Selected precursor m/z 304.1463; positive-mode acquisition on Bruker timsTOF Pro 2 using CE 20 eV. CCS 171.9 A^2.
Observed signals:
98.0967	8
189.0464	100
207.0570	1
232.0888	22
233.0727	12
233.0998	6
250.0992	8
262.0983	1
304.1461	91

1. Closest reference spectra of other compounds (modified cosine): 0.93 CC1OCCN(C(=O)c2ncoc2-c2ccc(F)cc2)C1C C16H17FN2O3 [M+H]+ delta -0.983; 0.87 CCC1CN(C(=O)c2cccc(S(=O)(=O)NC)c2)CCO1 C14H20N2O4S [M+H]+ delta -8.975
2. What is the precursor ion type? [M+H]+
3. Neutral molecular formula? C16H18FN3O2
4. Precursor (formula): C16H19FN3O2+
5. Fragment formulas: 250.0992 C12H13FN3O2+; 233.0727 C12H10FN2O2+; 232.0888 C12H11FN3O+; 189.0464 C10H6FN2O+; 98.0967 C6H12N+
6. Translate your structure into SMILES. CCC1CN(C(=O)c2ccn(-c3ccc(F)cc3)n2)CCO1
